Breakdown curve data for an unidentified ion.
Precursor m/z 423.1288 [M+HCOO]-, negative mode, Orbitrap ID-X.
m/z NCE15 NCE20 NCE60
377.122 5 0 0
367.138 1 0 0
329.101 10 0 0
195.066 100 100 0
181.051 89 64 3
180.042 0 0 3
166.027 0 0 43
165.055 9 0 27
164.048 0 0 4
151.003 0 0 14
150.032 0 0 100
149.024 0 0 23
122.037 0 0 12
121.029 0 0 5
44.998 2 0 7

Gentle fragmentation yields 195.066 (C10H11O4-) as the main ion, while stronger fragmentation makes 150.032 (C8H6O3-) the main ion.
1. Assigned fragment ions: 195.066 C10H11O4-; 181.051 C9H9O4-; 166.027 C8H6O4-; 165.055 C9H9O3-; 150.032 C8H6O3-; 149.024 C8H5O3-; 122.037 C7H6O2-
2. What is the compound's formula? C19H22O8
3. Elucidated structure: COC(=O)c1ccc(OC(CO)C(O)c2ccc(O)c(OC)c2)c(OC)c1
